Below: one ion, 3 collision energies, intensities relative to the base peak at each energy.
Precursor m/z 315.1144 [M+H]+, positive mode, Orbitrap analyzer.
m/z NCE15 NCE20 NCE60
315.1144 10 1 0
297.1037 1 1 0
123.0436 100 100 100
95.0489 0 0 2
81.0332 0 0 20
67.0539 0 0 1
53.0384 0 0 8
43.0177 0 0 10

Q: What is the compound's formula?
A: C17H15FN2O3
Q: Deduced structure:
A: Cc1cc(C(=O)NCc2cc(-c3ccc(F)cc3)on2)c(C)o1
